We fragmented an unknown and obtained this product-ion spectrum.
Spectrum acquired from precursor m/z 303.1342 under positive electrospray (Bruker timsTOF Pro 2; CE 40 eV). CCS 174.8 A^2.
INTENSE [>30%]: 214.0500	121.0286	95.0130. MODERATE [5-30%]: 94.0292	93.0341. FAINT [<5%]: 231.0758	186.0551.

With [M+H]+ as the ion type, we get M = 303.1342 - 1.0073 = 302.1269.
The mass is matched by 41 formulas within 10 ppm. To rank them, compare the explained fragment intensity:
C16H18N2O4 +0.9 ppm, 100%
C9H18N8O2S -1.4 ppm, 100%
C10H19N6O3P +4.3 ppm, 100%
C9H15FN8O3 +6.0 ppm, 100%
Coverage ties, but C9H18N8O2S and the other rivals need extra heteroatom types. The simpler C16H18N2O4 is right (+0.9 ppm; RDBE 9).
Fragments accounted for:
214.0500 C12H8NO3+, loss of C4H11NO
95.0130 C5H3O2+, loss of C11H16N2O2
94.0292 C5H4NO+, loss of C11H15NO3
Hence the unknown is C(O)C(CC)NC(=O)c1ccc(NC(=O)c2ccco2)cc1, corresponding to C16H18N2O4.
